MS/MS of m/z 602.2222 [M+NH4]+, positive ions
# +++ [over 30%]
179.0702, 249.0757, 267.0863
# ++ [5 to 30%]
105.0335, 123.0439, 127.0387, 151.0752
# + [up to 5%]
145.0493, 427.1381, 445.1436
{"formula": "C30H32O12", "fragments": "427.1381 C23H23O8+, 267.0863 C13H15O6+, 249.0757 C13H13O5+, 179.0702 C10H11O3+, 151.0752 C9H11O2+, 127.0387 C6H7O3+, 123.0439 C7H7O2+, 105.0335 C7H5O+", "class": "Terpene glycosides", "smiles": "C1(COC(=O)c2ccccc2)OC(OC23CC4C5(O)CC2(C)OC(O5)C43COC(=O)c2ccccc2)C(O)C(O)C1O", "name": "Benzoylpaeoniflorin", "instrument": "Orbitrap ID-X", "collision_energy": "NCE 20"}
